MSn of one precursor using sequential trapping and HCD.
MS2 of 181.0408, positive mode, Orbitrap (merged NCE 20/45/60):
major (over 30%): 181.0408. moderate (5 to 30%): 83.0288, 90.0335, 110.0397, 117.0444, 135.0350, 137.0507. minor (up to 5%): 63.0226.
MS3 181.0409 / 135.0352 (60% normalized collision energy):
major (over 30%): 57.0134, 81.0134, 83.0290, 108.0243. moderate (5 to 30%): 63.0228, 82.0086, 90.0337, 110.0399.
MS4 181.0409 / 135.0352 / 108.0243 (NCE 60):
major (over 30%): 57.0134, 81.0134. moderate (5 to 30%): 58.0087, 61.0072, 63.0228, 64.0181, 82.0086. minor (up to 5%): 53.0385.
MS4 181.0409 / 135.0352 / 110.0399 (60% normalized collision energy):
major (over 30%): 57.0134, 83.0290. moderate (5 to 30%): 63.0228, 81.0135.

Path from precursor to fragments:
C8H6FN2O2+, minus CH2O2 gives C7H4FN2+, minus CHN gives C6H3FN+
- Fragmented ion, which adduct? [M+H]+
- What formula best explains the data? C8H5FN2O2
- Structure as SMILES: O=C(O)c1cc2nc[nH]c2cc1F
